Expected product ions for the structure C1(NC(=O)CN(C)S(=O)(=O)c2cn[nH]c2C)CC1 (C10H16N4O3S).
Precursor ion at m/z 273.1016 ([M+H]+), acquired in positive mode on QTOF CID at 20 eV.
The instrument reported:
**ABUNDANT (>30%)** 188.0490 [C6H10N3O2S+] / 145.0072 [C4H5N2O2S+]
**LESS ABUNDANT (5-30%)** 129.1016 [C6H13N2O+] / 190.0490
**LOW ABUNDANCE (<5%)** 169.0350 / 84.0792 / 176.1133 / 113.0619 / 147.0033
CCS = 159.8
